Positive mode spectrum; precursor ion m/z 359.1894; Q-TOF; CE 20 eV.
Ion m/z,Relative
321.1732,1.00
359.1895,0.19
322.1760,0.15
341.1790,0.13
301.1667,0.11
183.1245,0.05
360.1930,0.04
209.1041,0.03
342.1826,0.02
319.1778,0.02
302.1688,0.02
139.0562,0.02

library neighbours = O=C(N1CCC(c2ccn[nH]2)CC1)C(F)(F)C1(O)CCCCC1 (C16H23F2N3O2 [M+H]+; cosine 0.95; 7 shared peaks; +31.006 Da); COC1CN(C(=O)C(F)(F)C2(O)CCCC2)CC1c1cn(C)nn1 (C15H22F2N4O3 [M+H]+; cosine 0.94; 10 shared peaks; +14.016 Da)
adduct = [M+H]+
neutral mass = 358.1816
formula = C16H24F2N4O3
smiles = COC1CN(C(=O)C(F)(F)C2(O)CCCCC2)CC1c1cn(C)nn1
